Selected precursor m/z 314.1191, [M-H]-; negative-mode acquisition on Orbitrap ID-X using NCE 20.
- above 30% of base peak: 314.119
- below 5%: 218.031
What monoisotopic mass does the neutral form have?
315.1266
Elemental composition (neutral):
C14H17N7S
